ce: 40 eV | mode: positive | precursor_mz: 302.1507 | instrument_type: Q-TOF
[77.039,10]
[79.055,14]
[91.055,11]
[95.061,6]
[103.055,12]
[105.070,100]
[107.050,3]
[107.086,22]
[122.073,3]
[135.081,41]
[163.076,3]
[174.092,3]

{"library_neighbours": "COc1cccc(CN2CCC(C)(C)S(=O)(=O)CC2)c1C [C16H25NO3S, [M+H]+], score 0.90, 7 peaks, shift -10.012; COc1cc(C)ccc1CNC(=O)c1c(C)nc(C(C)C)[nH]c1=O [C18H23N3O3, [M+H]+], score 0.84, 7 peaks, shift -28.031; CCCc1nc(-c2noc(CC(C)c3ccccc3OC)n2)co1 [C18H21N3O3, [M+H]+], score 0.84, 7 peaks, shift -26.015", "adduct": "[M+H]+", "neutral_mass": "301.1426", "candidate_formulas": "C10H25Cl2N5O (-0.6 ppm), C16H19N3O3 (+2.6 ppm), C11H25FNO5P (-6.7 ppm); 30 CHNOPSFCl formulas within 10 ppm", "formula": "C16H19N3O3", "precursor_ion": "C16H20N3O3+", "fragments": "135.081 C9H11O+, 107.086 C8H11+, 105.070 C8H9+", "smiles": "Cc1ccc(OCC(=O)NCc2nc(C3CC3)no2)cc1C"}
